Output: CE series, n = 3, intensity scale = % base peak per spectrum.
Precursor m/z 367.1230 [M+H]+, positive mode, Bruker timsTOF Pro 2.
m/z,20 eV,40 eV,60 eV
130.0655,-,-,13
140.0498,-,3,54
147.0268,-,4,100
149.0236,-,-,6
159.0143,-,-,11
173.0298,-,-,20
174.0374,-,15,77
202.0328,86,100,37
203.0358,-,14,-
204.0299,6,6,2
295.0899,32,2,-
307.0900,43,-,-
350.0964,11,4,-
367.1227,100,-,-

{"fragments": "350.0964 C19H16N3O2S+; 307.0900 C18H15N2OS+; 295.0899 C17H15N2OS+; 202.0328 C11H8NOS+; 174.0374 C10H8NS+; 173.0298 C10H7NS+; 159.0143 C9H5NS+", "formula": "C19H18N4O2S", "smiles": "Cc1nc(-c2cccs2)ccc1C(=O)Nc1ccc(CNC(N)=O)cc1"}
